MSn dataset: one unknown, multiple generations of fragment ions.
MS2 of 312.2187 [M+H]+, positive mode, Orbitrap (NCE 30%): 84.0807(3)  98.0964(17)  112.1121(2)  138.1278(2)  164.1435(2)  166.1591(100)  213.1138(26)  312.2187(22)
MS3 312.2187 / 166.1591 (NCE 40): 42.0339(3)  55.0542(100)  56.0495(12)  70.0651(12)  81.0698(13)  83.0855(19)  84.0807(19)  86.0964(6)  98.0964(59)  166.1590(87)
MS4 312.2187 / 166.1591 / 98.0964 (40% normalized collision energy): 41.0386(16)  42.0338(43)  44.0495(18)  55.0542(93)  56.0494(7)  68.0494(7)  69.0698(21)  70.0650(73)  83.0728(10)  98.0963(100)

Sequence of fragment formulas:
C18H26N5+, minus C7H6N4 gives C11H20N+, minus C5H8 gives C6H12N+
{"formula": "C18H25N5", "smiles": "c1cc2c(NC3CCN(CC4CCCC4)CC3)ncnc2cn1"}
